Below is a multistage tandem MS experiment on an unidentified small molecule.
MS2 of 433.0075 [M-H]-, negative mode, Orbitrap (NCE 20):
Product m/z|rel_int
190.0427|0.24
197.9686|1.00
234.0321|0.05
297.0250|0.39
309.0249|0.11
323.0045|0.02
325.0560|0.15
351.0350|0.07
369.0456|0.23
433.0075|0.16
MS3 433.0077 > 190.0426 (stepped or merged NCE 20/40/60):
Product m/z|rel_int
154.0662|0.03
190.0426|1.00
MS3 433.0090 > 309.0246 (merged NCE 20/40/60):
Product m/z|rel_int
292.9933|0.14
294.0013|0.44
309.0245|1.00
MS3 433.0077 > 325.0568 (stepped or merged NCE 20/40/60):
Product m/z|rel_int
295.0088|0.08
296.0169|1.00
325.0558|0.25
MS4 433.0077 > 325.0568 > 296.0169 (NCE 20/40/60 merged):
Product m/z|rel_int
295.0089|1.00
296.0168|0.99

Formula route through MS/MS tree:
C19H14ClN2O4S2- -(C8H5NO4S2)-> C11H9ClN-
1. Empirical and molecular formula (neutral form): C19H15ClN2O4S2
2. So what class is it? Organoheterocyclic compounds / Benzothiazoles
3. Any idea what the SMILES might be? C(CCC(=O)O)c1cc2cc(Cl)ccc2n1S(=O)(=O)c1ccc2ncsc2c1
4. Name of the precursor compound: Lanifibranor
